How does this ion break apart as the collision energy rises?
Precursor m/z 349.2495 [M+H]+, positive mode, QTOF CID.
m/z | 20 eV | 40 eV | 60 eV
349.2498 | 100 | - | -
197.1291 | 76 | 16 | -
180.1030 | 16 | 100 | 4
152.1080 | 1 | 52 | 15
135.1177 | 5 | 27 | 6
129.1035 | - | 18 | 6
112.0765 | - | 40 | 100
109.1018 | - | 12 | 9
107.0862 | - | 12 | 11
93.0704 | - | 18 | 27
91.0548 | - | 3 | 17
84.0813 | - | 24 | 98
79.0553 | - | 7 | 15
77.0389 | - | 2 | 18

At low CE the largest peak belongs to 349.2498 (C20H33N2O3+); by high CE, 112.0765 (C6H10NO+) is largest.
Q: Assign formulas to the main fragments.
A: 197.1291 C10H17N2O2+; 180.1030 C10H14NO2+; 152.1080 C9H14NO+; 135.1177 C10H15+; 129.1035 C6H13N2O+; 112.0765 C6H10NO+; 109.1018 C8H13+; 107.0862 C8H11+
Q: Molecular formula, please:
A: C20H32N2O3
Q: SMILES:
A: C1C(NC(=O)C2CCCN(C(=O)C3CC3)C2)CCOC12CCCCC2
